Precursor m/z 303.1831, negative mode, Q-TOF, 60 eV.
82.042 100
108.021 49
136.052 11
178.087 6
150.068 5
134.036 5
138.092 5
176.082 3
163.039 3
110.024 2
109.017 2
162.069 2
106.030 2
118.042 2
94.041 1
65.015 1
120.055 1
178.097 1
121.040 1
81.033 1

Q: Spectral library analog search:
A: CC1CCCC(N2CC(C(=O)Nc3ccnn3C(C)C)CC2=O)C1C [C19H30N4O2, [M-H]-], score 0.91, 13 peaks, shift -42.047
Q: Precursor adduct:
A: [M-H]-
Q: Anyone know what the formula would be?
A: C16H24N4O2
Q: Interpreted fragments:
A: 136.052 C6H6N3O-; 108.021 C4H2N3O-; 82.042 C3H4N3-
Q: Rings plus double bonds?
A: 7
Q: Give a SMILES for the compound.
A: O=C(Nc1ccnn1C(C)C)C1CC(=O)N(C2CCCC2)C1
